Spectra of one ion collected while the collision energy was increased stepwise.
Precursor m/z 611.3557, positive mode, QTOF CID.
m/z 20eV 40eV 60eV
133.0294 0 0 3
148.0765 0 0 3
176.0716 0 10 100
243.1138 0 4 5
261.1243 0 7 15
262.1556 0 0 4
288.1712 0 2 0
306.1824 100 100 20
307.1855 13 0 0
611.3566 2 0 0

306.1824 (C16H24N3O3+) dominates at low energy and 176.0716 (C10H10NO2+) at high energy.
What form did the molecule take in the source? [2M+H]+. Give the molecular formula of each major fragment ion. 306.1824 C16H24N3O3+; 261.1243 C14H17N2O3+; 176.0716 C10H10NO2+. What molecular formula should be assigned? C16H23N3O3. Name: 3-[(3S,4S)-3-(dimethylamino)-4-hydroxypyrrolidine-1-carbonyl]-N,N-dimethylbenzamide. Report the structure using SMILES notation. CN(C)C(=O)c1cccc(C(=O)N2CC(O)C(N(C)C)C2)c1.
